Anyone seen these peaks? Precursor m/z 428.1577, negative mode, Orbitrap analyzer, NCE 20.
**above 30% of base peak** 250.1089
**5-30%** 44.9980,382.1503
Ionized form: [M+HCOO]-
State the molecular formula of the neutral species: C19H21N5O4
Which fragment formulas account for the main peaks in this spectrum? 382.1503 C19H20N5O4-
rdbe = 12
Molecular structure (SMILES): c12ccccc1C(Nc1ncnc3c1ncn3C1OC(CO)C(O)C1O)CC2
